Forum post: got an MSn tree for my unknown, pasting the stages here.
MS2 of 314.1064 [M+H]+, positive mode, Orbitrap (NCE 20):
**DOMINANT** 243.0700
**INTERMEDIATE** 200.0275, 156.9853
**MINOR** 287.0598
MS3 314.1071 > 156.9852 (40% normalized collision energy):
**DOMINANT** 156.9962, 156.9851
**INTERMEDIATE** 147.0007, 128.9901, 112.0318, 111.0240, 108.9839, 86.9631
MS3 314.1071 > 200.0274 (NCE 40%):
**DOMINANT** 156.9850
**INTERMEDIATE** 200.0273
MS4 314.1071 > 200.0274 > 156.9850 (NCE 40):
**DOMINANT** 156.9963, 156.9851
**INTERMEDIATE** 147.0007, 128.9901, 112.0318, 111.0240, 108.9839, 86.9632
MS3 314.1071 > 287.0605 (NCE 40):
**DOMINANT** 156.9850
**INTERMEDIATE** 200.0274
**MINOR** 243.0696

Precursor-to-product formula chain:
C14H18ClFN3O2+ -(C7H15N3O)-> C7H3ClFO+
C14H18ClFN3O2+ -(C5H10N2O)-> C9H8ClFNO+ -(C2H5N)-> C7H3ClFO+
Empirical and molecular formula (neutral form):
C14H17ClFN3O2
Please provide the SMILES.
N1(C(=O)NCC)CCN(C(=O)c2cc(Cl)ccc2F)CC1
